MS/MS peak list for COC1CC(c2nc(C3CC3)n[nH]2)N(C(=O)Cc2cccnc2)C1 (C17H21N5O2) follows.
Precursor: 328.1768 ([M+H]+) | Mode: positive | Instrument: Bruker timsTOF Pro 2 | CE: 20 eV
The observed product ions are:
S (30-100%) | 328.1775 [C17H22N5O2+], 209.1402 [C10H17N4O+]
M (5-30%) | 120.0446 [C7H6NO+], 160.0876 [C9H10N3+], 193.0972 [C10H13N2O2+], 100.0760 [C5H10NO+], 110.0714 [C5H8N3+]
W (0-5%) | 177.1142 [C9H13N4+], 136.0875 [C7H10N3+], 172.0754 [C11H10NO+]
